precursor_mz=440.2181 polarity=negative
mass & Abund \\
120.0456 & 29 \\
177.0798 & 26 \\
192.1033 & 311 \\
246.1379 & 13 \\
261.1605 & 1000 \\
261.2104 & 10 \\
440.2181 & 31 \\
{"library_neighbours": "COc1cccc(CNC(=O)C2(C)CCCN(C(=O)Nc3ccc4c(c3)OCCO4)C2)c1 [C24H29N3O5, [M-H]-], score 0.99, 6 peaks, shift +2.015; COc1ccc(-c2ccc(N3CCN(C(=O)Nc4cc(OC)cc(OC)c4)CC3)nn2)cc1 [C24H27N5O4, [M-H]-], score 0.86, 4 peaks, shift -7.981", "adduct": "[M-H]-", "formula": "C24H31N3O5", "rdbe": "11", "smiles": "COc1cccc(CNC(=O)C2(C)CCCN(C(=O)Nc3cc(OC)cc(OC)c3)C2)c1", "name": "N1-(3,5-DIMETHOXYPHENYL)-N3-[(3-METHOXYPHENYL)METHYL]-3-METHYLPIPERIDINE-1,3-DICARBOXAMIDE", "instrument": "Orbitrap ID-X", "collision_energy": "stepped or merged NCE 20/30/60"}
